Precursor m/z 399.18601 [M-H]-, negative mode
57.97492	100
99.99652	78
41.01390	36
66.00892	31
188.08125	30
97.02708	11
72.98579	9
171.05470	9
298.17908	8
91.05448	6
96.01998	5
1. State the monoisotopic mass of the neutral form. 400.1933
2. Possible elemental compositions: C21H28N4O2S (0.0 ppm), C14H28N10S2 (-1.7 ppm), C19H35Cl2FO3 (-3.6 ppm), C26H25FN2O (-4.5 ppm), C13H27ClF2N8O2 (+4.8 ppm); 45 CHNOPSFCl formulas within 5 ppm
3. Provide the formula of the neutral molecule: C21H28N4O2S
4. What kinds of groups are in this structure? amide, benzene ring
5. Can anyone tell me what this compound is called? N-)(2R)-1-oxo-3-phenyl-1-(1,3,4-thiadiazol-2-ylamino)propan-2-yl(-4-propan-2-ylcyclohexane-1-carboxamide
6. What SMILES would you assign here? N(C(=O)C1CCC(C(C)C)CC1)C(Cc1ccccc1)C(=O)Nc1nncs1
7. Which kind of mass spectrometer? Orbitrap ID-X
8. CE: NCE 60
